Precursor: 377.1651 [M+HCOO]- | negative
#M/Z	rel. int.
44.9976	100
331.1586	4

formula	C17H24N4OS
neutral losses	CH2O2 (formic acid from the adduct) to 331.1586
smiles	CCc1cc2c(N3CCC(C(=O)NC(C)(C)C)C3)ncnc2s1
instrument	Orbitrap ID-X
collision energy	20% (normalized)
